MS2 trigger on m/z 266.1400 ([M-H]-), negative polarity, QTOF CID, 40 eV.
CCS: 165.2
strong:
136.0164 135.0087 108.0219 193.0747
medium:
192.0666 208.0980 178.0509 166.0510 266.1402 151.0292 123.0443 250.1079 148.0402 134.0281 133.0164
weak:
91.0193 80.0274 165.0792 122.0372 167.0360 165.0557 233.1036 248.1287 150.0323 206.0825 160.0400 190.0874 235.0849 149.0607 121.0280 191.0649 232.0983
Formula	C14H21NO4
Smiles	COc1ccc(C(=O)NC(C)(C)C(C)(C)O)c(O)c1
